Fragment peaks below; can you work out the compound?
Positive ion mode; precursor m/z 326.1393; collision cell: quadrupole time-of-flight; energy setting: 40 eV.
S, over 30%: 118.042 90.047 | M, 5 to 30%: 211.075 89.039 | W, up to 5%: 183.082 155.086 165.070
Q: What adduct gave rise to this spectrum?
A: [M+H]+
Q: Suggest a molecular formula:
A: C19H19NO4
Q: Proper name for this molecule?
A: (2R)-1-[4-(phenoxymethyl)benzoyl]pyrrolidine-2-carboxylic acid
Q: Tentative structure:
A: O=C(O)C1CCCN1C(=O)c1ccc(COc2ccccc2)cc1
